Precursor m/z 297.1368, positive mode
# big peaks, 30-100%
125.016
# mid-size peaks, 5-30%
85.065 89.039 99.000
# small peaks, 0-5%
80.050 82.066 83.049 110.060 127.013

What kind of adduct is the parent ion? [M+H]+
Candidate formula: C15H21ClN2O2
Assign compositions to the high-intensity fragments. 125.016 C7H6Cl+; 89.039 C7H5+; 85.065 C5H9O+
In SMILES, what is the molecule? COC1(C(=O)N(C)Cc2ccccc2Cl)CCNCC1
Which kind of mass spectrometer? Bruker timsTOF Pro 2
Energy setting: 60 eV
CCS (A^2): 165.8
